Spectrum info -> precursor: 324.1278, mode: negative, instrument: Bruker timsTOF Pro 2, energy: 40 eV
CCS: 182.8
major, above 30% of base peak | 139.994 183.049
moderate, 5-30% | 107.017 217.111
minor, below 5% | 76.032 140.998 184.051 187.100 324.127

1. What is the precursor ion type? [M-H]-
2. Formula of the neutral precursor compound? C16H23NO4S
3. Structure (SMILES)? CC(C)S(=O)(=O)c1ccc(C(=O)NC2COCC2(C)C)cc1
